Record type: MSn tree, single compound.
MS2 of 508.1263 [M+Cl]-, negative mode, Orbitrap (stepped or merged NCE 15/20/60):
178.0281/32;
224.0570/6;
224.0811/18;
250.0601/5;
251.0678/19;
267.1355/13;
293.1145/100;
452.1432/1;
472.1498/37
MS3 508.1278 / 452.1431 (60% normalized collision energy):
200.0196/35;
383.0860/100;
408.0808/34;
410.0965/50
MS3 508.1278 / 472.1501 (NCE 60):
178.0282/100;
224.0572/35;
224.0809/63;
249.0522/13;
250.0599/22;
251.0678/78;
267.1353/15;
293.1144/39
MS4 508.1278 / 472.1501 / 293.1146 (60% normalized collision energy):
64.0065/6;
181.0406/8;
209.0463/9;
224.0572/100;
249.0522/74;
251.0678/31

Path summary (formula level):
C22H19ClF4N7O-, minus ClFH2 gives C22H17F3N7O-
C22H19ClF4N7O-, minus ClH gives C22H18F4N7O-
Which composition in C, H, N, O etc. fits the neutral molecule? C22H19F4N7O. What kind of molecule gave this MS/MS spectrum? Azoles / Pyrazoles. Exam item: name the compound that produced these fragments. AD80. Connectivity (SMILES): CC(C)n1nc(-c2ccc(NC(=O)Nc3cc(C(F)(F)F)ccc3F)cc2)c2c(N)ncnc21.
